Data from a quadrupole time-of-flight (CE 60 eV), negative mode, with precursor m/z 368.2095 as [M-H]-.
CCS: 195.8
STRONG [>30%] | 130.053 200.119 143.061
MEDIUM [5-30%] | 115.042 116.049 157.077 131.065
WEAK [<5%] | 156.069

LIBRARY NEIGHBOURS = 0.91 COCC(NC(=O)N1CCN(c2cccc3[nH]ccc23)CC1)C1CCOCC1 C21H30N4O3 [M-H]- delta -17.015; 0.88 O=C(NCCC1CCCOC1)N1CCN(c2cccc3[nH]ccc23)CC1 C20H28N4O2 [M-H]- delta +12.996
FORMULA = C20H27N5O2
FRAGMENTS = 200.119 C12H14N3-, 143.061 C9H7N2-, 130.053 C8H6N2-, 116.049 C8H6N-, 115.042 C8H5N-
SMILES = O=C(CNC(=O)N1CCN(c2cccc3[nH]ccc23)CC1)N1CCCCC1
